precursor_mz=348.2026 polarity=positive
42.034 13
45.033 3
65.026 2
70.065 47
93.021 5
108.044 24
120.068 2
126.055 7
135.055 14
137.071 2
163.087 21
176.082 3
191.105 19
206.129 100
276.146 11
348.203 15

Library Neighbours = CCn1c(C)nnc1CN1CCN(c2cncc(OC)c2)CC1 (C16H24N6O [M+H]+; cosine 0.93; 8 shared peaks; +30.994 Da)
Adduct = [M+H]+
Formula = C17H25N5O3
Fragments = 276.146 C13H18N5O2+; 206.129 C11H16N3O+; 191.105 C10H13N3O+; 163.087 C9H11N2O+; 135.055 C7H7N2O+; 108.044 C6H6NO+; 70.065 C4H8N+; 42.034 C2H4N+
Smiles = CCOC(C)c1noc(CN2CCN(c3cncc(OC)c3)CC2)n1
Instrument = Orbitrap ID-X, MSn scans merged into one pseudo-MS2
Collision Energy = stepped or merged NCE 20/30/40/60
